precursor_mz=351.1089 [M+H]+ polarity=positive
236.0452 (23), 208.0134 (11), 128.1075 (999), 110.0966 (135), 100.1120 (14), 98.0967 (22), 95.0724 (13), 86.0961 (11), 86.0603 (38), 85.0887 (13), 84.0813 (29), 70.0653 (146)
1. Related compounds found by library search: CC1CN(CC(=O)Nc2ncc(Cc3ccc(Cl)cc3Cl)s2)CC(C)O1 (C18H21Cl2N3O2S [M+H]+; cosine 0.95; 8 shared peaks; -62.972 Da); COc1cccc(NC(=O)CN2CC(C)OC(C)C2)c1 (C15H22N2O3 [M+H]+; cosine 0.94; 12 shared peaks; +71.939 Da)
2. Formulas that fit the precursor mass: C15H18ClF3N2O2 (+2.1 ppm), C13H14F4N4O3 (+4.1 ppm), C20H18ClF3 (-9.4 ppm); 103 CHNOPSFCl formulas within 10 ppm
3. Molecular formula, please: C15H18ClF3N2O2
4. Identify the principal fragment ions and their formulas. 128.1075 C7H14NO+; 110.0966 C7H12N+; 86.0603 C4H8NO+; 70.0653 C4H8N+
5. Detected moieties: amide; tertiary amine; benzene ring; morpholine; trifluoromethyl; aryl chloride
6. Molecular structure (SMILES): CC1CN(CC(=O)Nc2ccc(Cl)c(C(F)(F)F)c2)CC(C)O1
7. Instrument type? Bruker timsTOF Pro 2
8. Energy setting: 40 eV
9. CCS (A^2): 184.3
